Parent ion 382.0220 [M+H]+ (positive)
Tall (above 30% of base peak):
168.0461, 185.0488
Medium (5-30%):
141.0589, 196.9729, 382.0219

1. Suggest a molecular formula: C16H12FNO5S2
2. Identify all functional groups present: carboxylic acid, methoxy, aniline nitrogen, sulfonamide, benzene ring, thiophene, aryl fluoride
3. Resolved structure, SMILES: COc1cc(C(=O)O)c(F)cc1NS(=O)(=O)c1csc2ccccc12
4. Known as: 4-(1-benzothiophene-3-sulfonamido)-2-fluoro-5-methoxybenzoic acid
5. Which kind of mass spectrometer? Bruker timsTOF Pro 2
6. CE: 20 eV
7. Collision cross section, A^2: 184.9
